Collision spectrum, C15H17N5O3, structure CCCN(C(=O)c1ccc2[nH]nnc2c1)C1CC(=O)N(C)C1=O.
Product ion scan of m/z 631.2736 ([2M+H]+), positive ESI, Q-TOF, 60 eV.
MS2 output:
+++ (>30%) | 146.0356
++ (5-30%) | 118.0287
+ (<5%) | 147.0340, 90.0348
CCS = 244.6
